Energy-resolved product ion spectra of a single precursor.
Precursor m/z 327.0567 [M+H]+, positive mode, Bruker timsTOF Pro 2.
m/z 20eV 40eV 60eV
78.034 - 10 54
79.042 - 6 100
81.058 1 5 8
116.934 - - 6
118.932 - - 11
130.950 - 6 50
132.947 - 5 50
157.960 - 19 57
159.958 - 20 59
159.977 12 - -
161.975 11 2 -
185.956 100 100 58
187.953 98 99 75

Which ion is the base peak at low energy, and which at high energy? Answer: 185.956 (C6H5BrNO+) and 79.042 (C5H5N+), respectively.
Which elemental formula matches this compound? C11H15BrN6O. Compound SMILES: c1c(Br)cn(C)c1C(=O)NC(CCC)c1nnn[nH]1.
